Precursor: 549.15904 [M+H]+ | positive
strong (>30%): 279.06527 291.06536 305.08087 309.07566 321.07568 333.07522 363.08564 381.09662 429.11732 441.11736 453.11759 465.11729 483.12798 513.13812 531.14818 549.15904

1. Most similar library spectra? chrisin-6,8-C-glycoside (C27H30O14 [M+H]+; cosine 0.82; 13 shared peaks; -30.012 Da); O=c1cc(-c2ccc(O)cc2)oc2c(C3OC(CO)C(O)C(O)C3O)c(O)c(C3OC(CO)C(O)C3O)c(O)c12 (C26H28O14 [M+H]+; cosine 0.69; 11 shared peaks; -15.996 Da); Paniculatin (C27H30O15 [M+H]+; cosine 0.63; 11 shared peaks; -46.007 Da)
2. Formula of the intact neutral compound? C26H28O13
3. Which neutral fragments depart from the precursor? H2O (water) to 531.14818
4. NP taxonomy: Shikimates and Phenylpropanoids > Flavonoids
5. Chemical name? Chrysin 6-C-glucoside 8-C-arabinoside
6. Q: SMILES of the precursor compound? O=c1cc(-c2ccccc2)oc2c(C3OCC(O)C(O)C3O)c(O)c(C3OC(CO)C(O)C(O)C3O)c(O)c12
7. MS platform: Orbitrap ID-X, MSn scans merged into one pseudo-MS2
8. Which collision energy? stepped or merged NCE 15/20/40/60
